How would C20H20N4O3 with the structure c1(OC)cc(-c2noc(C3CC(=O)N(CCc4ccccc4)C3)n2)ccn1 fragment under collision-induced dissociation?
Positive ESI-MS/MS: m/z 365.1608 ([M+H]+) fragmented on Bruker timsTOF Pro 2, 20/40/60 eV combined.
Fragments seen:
strong, above 30% of base peak: m/z 151.0509, 365.1615
medium, 5-30%: m/z 105.0702, 119.0860, 135.0560, 150.0669, 204.0775
